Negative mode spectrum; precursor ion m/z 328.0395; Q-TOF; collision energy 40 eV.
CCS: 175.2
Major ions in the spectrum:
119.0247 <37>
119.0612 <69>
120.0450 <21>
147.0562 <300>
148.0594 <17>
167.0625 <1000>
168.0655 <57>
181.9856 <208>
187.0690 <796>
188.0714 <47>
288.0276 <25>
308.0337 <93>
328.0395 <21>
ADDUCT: [M-H]-
FORMULA: C13H13F2N3OS2
SMILES: O=C(CC1CCCC1(F)F)Nc1nc(-c2ccsc2)ns1
